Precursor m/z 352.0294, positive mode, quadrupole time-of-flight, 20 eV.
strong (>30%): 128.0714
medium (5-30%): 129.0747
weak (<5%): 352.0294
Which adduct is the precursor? [M+H]+. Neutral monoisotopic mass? 351.0219. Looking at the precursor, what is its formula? C14H15BrN3O3+. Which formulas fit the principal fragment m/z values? 128.0714 C6H10NO2+. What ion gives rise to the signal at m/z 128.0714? C6H10NO2+. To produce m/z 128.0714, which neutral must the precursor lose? C8H5BrN2O. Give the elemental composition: C14H14BrN3O3. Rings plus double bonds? 9. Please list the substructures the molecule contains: carboxylic acid; tertiary amine; benzene ring; pyrrolidine; aryl bromide. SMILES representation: O=C(O)C1CCN(Cc2nc(-c3cccc(Br)c3)no2)C1.
